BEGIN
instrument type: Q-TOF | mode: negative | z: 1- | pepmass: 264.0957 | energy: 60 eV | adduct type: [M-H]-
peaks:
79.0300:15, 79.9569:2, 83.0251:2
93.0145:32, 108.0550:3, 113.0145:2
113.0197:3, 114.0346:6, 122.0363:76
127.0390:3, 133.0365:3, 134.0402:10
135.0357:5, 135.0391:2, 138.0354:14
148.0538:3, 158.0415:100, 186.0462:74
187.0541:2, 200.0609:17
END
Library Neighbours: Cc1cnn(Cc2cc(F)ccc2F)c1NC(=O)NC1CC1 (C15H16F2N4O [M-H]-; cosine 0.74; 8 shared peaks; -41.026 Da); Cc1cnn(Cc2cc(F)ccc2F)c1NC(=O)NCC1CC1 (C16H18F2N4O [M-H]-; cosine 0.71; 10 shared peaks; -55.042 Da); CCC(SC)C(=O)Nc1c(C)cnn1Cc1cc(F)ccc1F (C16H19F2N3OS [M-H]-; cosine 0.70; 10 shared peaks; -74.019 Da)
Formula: C13H13F2N3O
Fragments: 122.0363 C5H4N3O-, 93.0145 C6H2F-, 79.0300 C4H3N2-
Smiles: CC(=O)Nc1c(C)cnn1Cc1cc(F)ccc1F
